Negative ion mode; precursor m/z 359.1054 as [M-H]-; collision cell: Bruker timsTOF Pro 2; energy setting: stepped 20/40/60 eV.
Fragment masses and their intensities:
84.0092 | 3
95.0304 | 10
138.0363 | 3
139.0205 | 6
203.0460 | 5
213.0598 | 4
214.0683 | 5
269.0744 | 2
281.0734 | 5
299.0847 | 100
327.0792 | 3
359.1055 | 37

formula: C18H17FN2O5
smiles: C(=O)(Nc1cccc(C(=O)NCC(O)C(=O)OC)c1)c1ccc(F)cc1
